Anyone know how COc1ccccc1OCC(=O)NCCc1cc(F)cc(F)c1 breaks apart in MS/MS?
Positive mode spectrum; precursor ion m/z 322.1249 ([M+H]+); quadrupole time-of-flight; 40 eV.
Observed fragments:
72.045	3 C3H6NO+
77.039	8 C6H5+
79.054	4 C6H7+
81.033	2 C5H5O+
101.039	3 C8H5+
107.049	7 C7H7O+
109.029	12 C6H5O2+
109.065	7 C7H9O+
121.029	12 C7H5O2+
121.045	5 C8H6F+
122.036	100 C7H6O2+
124.052	18 C7H8O2+
137.060	19 C8H9O2+
140.043	8 C8H6F2+
141.051	28 C8H7F2+
170.078	5 C9H10F2N+
